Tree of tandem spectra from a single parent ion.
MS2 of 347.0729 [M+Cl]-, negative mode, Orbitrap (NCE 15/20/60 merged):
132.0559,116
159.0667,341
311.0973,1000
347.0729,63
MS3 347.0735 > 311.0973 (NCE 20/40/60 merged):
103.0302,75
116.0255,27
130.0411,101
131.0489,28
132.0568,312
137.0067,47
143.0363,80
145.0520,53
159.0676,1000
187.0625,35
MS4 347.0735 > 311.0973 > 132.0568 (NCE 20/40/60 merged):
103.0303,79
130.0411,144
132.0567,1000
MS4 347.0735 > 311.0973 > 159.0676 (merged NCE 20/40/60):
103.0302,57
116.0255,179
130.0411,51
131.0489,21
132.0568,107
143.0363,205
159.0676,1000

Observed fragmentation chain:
C16H16ClN4OS- -(ClH)-> C16H15N4OS- -(C9H9NOS)-> C7H6N3-
C16H16ClN4OS- -(ClH)-> C16H15N4OS- -(C8H8OS)-> C8H7N4-
1. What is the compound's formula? C16H16N4OS
2. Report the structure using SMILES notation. CSc1ccc(C(O)CNc2ncnc3ncccc23)cc1
